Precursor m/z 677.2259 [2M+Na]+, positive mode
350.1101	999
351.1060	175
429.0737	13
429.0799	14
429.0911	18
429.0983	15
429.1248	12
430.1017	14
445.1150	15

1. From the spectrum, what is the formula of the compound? C15H16F3N3O2
2. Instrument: Bruker timsTOF Pro 2
3. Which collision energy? 20 eV
4. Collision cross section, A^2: 241.3
